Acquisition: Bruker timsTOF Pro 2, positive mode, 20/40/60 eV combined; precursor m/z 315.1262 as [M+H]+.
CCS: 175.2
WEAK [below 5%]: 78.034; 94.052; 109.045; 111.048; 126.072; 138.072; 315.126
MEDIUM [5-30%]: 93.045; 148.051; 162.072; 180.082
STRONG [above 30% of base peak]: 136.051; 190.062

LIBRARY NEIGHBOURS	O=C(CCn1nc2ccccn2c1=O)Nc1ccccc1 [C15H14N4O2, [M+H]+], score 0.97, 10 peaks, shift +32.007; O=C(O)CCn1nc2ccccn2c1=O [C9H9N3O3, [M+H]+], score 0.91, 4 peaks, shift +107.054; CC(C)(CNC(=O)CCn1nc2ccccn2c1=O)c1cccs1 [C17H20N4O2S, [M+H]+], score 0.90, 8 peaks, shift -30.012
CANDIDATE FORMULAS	C12H23FO6S (-3.2 ppm), C16H15FN4O2 (+3.2 ppm), C11H21F2N2O4P (-5.7 ppm), C13H16F6N2 (-9.1 ppm); 47 CHNOPSFCl formulas within 10 ppm
FORMULA	C16H15FN4O2
SMILES	Cc1ccc(NC(=O)CCn2nc3ccccn3c2=O)cc1F
